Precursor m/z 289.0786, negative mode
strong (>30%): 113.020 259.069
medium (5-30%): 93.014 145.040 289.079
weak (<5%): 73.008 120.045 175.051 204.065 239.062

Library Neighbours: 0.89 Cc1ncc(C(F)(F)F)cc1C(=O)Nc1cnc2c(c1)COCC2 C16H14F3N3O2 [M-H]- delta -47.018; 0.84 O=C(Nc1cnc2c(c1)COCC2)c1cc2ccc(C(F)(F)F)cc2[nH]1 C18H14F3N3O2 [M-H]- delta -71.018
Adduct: [M-H]-
Neutral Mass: 290.0867
Formula: C15H12F2N2O2
Fragments: 259.069 C14H9F2N2O-, 113.020 C6H3F2-, 93.014 C6H2F-
Smiles: O=C(Nc1cnc2c(c1)COCC2)c1ccc(F)c(F)c1
Name: 3,4-difluoro-N-{5H,7H,8H-pyrano[4,3-b]pyridin-3-yl}benzamide
Instrument: Bruker timsTOF Pro 2
Collision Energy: 40 eV
Ccs: 174.8
